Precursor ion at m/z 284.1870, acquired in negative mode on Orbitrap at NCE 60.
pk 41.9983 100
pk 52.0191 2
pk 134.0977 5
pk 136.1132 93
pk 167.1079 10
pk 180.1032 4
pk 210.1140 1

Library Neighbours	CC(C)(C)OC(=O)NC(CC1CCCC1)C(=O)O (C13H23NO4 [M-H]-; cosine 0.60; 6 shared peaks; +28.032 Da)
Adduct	[M-H]-
Candidate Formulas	C15H27NO4 (+0.9 ppm), C16H23N5 (-3.7 ppm)
Formula	C15H27NO4
Fragments	167.1079 C10H15O2-, 136.1132 C9H14N-, 41.9983 CNO-
Diagnostic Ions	41.9983 = cyanate
Smiles	CC(C)(C)OC(=O)NC(CCC1CCCCC1)C(=O)O
Name	N-Boc-(R)-2-amino-4-cyclohexylbutanoic acid
